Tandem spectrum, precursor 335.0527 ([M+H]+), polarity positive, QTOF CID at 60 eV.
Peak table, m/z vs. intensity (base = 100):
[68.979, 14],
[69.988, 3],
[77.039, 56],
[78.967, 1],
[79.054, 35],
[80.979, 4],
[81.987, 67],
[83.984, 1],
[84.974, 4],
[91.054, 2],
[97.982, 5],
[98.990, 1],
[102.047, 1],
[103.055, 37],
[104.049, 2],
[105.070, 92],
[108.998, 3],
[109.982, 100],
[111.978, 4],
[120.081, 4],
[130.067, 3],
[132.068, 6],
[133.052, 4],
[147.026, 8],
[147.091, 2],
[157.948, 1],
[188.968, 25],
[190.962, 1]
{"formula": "C15H14N2O3S2", "smiles": "Cc1ccccc1Cc1noc(-c2csc(S(C)(=O)=O)c2)n1"}
